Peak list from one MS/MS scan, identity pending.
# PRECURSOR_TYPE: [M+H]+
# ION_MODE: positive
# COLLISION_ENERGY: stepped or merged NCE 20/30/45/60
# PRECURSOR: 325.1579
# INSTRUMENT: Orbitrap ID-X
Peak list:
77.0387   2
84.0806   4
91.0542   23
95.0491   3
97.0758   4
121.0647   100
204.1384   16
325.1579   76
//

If [M+H]+ is correct, the neutral compound is 325.1579 - 1.0073 = 324.1506 Da.
Of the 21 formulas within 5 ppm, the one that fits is C16H24N2O3S (-0.4 ppm, RDBE 6).
How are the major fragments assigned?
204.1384 C13H18NO+, loss of C3H7NO2S
121.0647 C8H9O+, loss of C8H16N2O2S
97.0758 C5H9N2+, loss of C11H16O3S
95.0491 C6H7O+, loss of C10H18N2O2S
91.0542 C7H7+, loss of C9H18N2O3S; benzyl/tropylium
84.0806 C5H10N+, loss of C11H15NO3S; tetrahydropyridinium (piperidine type)
Parts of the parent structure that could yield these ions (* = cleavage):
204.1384 *C1CCCN(Cc2cccc(OC)c2)C1
121.0647 *Cc1cccc(OC)c1
97.0758 *NC1CCCN(*)C1
95.0491 *Oc1cccc(*)c1
Candidate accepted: COc1cccc(CN2CCCC(NS(=O)(=O)C3CC3)C2)c1, C16H24N2O3S.
Exact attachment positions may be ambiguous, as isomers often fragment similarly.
